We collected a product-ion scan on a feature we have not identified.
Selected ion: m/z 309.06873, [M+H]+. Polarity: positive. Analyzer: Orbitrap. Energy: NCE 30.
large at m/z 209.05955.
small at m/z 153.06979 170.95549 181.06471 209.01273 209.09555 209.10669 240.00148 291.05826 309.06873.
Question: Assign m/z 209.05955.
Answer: C14H9O2+
Question: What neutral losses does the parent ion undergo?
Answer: H2O (water) to 291.05826
Question: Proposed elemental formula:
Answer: C17H12N2O2S
Question: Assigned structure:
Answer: c1cc(C(=O)c2ccccc2)ccc1C(=O)Nc1nccs1
